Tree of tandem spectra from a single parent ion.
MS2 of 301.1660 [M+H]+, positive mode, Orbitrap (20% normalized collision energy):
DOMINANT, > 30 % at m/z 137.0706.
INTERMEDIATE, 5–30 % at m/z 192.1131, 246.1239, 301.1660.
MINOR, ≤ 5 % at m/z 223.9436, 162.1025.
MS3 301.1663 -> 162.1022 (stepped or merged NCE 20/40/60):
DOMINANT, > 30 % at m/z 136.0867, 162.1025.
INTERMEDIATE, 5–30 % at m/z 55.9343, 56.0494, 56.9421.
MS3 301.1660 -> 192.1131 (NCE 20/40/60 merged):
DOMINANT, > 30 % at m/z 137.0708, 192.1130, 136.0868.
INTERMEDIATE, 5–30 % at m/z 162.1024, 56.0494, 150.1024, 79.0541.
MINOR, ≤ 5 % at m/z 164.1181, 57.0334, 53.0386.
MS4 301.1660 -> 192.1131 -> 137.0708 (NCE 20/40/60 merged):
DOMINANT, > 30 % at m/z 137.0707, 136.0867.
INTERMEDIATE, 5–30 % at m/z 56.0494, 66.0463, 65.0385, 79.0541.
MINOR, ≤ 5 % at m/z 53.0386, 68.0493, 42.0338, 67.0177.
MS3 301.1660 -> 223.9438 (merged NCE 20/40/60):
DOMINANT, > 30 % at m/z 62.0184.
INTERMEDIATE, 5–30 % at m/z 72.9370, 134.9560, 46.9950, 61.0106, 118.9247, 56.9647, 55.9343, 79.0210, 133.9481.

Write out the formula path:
C16H21N4O2+ -(C7H9NO2)-> C9H12N3+
C16H21N4O2+ -(C6H7NO)-> C10H14N3O+ -(C3H5N)-> C7H9N2O+
Question: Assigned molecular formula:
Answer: C16H20N4O2
Question: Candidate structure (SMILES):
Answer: Cc1cc(OC2CN(C(=O)c3c(C)nn(C)c3C)C2)ccn1
